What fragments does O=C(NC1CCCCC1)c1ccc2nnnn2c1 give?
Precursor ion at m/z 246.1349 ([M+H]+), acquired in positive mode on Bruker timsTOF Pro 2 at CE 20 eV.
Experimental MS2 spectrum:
mz: 81.070, int: 0.14
mz: 95.061, int: 0.27
mz: 107.061, int: 1.00
mz: 121.040, int: 0.28
mz: 136.051, int: 0.30
mz: 190.135, int: 0.20
mz: 218.129, int: 0.16
mz: 246.136, int: 0.19
Ion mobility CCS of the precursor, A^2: 255.2
